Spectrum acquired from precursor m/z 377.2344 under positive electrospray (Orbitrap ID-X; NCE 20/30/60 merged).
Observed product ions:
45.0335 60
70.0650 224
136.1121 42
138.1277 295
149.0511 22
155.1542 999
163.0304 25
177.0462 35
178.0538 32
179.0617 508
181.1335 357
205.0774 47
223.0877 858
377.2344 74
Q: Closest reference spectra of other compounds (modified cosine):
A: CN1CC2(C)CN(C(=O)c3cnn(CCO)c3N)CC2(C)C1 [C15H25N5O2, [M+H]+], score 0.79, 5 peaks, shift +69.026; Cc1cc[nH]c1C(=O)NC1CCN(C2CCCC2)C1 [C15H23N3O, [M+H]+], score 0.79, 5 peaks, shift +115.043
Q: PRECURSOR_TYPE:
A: [M+H]+
Q: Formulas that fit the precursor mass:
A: C20H29FN4O2 (-0.9 ppm), C12H31ClF2N8O (-1.6 ppm), C23H28N4O (+2.2 ppm); 19 CHNOPSFCl formulas within 5 ppm
Q: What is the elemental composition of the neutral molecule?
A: C20H29FN4O2
Q: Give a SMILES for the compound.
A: O=C(Nc1cc(F)cc(N2CCOCC2)c1)N1CCC(C2CCCN2)CC1
